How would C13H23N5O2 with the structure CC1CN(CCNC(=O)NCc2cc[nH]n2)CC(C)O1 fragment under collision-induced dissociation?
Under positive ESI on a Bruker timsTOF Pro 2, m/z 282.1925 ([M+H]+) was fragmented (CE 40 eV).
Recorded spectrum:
> 30 %: m/z 185.1286 87.0554 81.0451 167.0929 142.1230 127.0869
5–30 %: m/z 167.1182 84.0812
≤ 5 %: m/z 71.0605 98.0953 99.0555 129.1020 82.0661 70.0290 96.0801 159.1491
